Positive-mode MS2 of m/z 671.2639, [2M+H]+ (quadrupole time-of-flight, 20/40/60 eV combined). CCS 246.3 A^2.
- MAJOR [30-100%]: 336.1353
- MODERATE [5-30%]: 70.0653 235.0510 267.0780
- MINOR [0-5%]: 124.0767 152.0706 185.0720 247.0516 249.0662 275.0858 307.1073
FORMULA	C16H18FN3O4
GROUPS	amide; lactam; methoxy; carbamate; benzene ring; aryl fluoride
NAME	methyl N-[5-(1-cyclopropyl-5-oxopyrrolidine-3-amido)-2-fluorophenyl]carbamate
SMILES	C1CC1N1CC(C(=O)Nc2ccc(F)c(NC(=O)OC)c2)CC1=O
